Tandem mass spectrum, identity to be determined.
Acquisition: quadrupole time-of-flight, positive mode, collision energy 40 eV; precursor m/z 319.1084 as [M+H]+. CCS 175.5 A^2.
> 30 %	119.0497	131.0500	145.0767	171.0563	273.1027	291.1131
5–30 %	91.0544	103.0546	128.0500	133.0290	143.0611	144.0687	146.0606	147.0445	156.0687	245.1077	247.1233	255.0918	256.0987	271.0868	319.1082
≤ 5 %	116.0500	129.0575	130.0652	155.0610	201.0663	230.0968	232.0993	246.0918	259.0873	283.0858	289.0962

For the [M+H]+ case the neutral comes to 319.1084 - 1.0073 = 318.1011 Da.
Accurate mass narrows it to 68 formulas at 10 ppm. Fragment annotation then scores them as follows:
C16H15FN2O4 -1.5 ppm, 96%
C10H16FN6O3P +1.8 ppm, 100%
C19H14N2O3 +2.1 ppm, 99%
C9H12F2N8O3 +3.4 ppm, 100%
C13H15N6O2P +5.4 ppm, 90%
Tied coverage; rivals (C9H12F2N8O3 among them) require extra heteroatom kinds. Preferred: C19H14N2O3, +2.1 ppm, RDBE 14.
Main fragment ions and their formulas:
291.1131 C18H15N2O2+, loss of carbon monoxide (CO)
273.1027 C18H13N2O+, loss of formic acid (or H2O + CO) (CH2O2)
171.0563 C10H7N2O+, loss of C9H8O2
145.0767 C9H9N2+, loss of C10H6O3
131.0500 C9H7O+, loss of C10H8N2O2
Note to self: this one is O=C1OC(C(=O)Nc2cccc3ncccc23)Cc2ccccc21, C19H14N2O3.
